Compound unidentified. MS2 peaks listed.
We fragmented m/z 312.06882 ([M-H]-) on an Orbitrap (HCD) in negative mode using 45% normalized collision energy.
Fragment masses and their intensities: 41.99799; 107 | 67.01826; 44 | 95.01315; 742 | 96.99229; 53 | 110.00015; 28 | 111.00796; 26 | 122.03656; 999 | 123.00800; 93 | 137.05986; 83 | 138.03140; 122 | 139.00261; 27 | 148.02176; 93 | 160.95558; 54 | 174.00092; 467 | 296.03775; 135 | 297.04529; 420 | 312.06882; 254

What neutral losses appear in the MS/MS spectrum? CH3 (a methyl radical) to 297.04529. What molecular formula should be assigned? C17H15NO3S. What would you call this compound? N-(1-benzothiophen-5-yl)-3,5-dimethoxybenzamide. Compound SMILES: COc1cc(OC)cc(C(=O)Nc2ccc3sccc3c2)c1.
